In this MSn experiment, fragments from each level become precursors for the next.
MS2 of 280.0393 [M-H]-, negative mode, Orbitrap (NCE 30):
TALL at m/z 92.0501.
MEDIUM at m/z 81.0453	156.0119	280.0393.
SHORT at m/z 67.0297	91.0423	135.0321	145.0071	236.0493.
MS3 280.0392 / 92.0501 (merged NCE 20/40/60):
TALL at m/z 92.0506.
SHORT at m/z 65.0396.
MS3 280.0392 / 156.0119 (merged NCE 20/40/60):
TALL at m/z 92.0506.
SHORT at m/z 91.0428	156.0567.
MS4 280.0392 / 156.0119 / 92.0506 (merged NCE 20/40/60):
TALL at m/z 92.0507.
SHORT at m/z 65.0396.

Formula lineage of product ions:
C11H10N3O4S-, minus C5H4N2O4S gives C6H6N-
C11H10N3O4S-, minus C5H4N2O2 gives C6H6NO2S-, minus O2S gives C6H6N-
1. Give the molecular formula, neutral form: C11H11N3O4S
2. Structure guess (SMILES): Cn1ccc(S(=O)(=O)Nc2cccc(C(=O)O)c2)n1
